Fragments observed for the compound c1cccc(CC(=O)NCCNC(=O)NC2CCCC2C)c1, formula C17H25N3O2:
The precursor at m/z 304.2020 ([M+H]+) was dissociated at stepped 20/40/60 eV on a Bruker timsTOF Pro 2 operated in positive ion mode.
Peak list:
Minor, 0-5%: 100.1126 [C6H14N+] | Moderate, 5-30%: 87.0560 [C3H7N2O+],205.0977 [C11H13N2O2+] | Major, 30-100%: 91.0550 [C7H7+],162.0923 [C10H12NO+],179.1183 [C10H15N2O+]
Collision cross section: 265.5
